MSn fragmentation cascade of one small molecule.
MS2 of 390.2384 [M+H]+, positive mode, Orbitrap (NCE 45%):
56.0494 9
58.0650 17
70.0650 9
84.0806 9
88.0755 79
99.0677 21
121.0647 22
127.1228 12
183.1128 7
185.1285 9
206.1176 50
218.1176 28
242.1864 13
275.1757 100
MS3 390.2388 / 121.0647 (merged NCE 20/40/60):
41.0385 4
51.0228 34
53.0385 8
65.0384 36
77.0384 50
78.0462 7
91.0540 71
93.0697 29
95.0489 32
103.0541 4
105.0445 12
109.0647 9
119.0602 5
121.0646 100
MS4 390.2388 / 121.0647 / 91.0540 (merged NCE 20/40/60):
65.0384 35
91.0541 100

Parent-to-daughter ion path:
C21H32N3O4+, minus C13H23N3O3 gives C8H9O+, minus CH2O gives C7H7+
formula: C21H31N3O4
smiles: O(C)CCN1CCC(N2CCCN(C(=O)COc3cccc(C)c3)CC2)C1=O
name: 1-(2-METHOXYETHYL)-3-{4-[2-(3-METHYLPHENOXY)ACETYL]-1,4-DIAZEPAN-1-YL}PYRROLIDIN-2-ONE
